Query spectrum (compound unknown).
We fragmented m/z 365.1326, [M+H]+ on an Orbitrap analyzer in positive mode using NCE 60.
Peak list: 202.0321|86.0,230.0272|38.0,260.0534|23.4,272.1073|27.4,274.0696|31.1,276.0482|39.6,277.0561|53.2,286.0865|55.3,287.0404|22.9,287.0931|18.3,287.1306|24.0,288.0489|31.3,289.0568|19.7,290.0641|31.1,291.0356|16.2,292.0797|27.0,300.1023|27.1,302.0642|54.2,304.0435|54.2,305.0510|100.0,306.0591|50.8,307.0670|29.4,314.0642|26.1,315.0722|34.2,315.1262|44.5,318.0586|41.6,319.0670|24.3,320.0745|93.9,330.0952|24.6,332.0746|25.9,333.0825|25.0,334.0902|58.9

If [M+H]+ is correct, the neutral compound is 365.1326 - 1.0073 = 364.1253 Da.
Of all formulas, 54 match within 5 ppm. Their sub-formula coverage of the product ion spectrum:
C10H25FN4O5S2 +0.8 ppm, 96%
C21H20N2O2S +2.1 ppm, 96%
C13H21F5N2O2S +2.6 ppm, 90%
Result: C21H20N2O2S (+2.1 ppm, RDBE 13). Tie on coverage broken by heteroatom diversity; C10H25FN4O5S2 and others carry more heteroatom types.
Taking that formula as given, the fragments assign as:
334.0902 C20H16NO2S+, loss of CH5N
320.0745 C19H14NO2S+, loss of C2H7N
305.0510 C18H11NO2S+, loss of C3H10N
304.0435 C18H10NO2S+, loss of C3H11N
302.0642 C19H12NOS+, loss of C2H9NO
277.0561 C17H11NOS+, loss of C4H10NO
202.0321 C11H8NOS+, loss of C10H13NO
Rough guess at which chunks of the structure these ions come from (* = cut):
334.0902 *C(C)c1ccc(-c2c(O)cc(C)c3[nH]c(=O)c4sccc4c23)cc1
305.0510 *c1ccc(-c2c(O)cc(C)c3[nH]c(=O)c4sccc4c23)cc1
304.0435 *c1ccc(-c2c(O)cc(C)c3[nH]c(=O)c4sccc4c23)cc1
Assigned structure Cc1cc(O)c(-c2ccc(C(C)CN)cc2)c2c1[nH]c(=O)c1sccc12; molecular formula C21H20N2O2S.
